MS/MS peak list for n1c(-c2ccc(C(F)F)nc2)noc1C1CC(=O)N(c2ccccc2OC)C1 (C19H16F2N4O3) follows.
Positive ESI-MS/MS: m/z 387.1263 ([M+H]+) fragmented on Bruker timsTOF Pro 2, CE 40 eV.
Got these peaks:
136.077 <999>
121.053 <409>
162.092 <308> = C10H12NO+
170.053 <236> = C7H6F2N3+
120.045 <192>
150.047 <172>
190.087 <120>
130.066 <69>
147.069 <58>
162.056 <51>
188.071 <50>
131.074 <33>
CCS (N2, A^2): 193.3
